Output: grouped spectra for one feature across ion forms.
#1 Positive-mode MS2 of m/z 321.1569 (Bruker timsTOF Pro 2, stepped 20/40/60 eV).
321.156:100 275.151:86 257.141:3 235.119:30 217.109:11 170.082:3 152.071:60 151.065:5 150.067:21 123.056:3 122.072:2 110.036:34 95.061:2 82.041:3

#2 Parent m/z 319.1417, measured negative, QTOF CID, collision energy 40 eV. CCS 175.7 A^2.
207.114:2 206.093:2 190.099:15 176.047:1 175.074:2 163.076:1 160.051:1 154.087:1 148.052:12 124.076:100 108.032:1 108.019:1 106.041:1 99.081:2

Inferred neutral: 320.1496 from 321.1569 as [M+H]+, 320.1490 from 319.1417 as [M-H]-
formula	C15H20N4O4
fragments	from the [M+H]+ precursor, 275.151 C14H19N4O2+, 235.119 C11H15N4O2+, 152.071 C8H10NO2+, 150.067 C7H8N3O+, 110.036 C4H4N3O+
smiles	CC(C)(C)c1cc(C(=O)Nc2cnn(C(C)(C)C(=O)O)c2)no1
